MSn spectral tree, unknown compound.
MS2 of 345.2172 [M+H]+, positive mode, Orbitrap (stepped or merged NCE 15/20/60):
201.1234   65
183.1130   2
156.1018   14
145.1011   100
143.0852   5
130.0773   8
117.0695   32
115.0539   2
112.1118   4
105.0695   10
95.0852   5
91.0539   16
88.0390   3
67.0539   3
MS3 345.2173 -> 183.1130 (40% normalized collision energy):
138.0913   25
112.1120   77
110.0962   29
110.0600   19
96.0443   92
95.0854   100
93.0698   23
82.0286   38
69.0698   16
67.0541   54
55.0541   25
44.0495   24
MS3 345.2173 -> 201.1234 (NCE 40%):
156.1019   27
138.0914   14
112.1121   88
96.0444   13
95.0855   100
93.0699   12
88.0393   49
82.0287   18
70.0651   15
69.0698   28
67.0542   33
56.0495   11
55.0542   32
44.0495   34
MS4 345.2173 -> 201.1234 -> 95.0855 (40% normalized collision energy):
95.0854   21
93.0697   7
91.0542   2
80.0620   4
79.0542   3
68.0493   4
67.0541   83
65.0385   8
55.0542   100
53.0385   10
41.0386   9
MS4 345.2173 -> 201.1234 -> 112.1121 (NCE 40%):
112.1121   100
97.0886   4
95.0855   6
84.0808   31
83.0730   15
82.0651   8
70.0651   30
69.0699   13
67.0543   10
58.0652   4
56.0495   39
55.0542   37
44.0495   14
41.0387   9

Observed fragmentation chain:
C20H29N2O3+ -(C11H14O)-> C9H15N2O2+
C20H29N2O3+ -(C11H12)-> C9H17N2O3+ -(C2H6N2O3)-> C7H11+
C20H29N2O3+ -(C11H12)-> C9H17N2O3+ -(C2H3NO3)-> C7H14N+
{"formula": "C20H28N2O3", "smiles": "CC1CC(CO)CN(C(=O)C(=O)NC2CC(C)(C)c3ccccc32)C1"}
